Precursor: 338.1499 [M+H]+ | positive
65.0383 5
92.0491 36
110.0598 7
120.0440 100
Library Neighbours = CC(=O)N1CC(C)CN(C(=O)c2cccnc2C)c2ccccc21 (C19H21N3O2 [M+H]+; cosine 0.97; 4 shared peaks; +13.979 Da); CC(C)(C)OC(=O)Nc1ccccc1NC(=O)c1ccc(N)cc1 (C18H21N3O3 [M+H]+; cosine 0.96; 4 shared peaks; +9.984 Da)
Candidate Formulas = C19H19N3O3 (-0.1 ppm), C12H24F4NO3P (-1.1 ppm), C9H17F2N9O3 (+1.1 ppm), C13H24ClF4NO2 (-1.6 ppm), C8H22ClF2N7O3 (-4.3 ppm); 25 CHNOPSFCl formulas within 5 ppm
Formula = C19H19N3O3
Smiles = Cc1ccc(C(=O)NCCCNc2cc(=O)oc3ccccc23)cn1
Instrument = Orbitrap ID-X
Collision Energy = NCE 60%
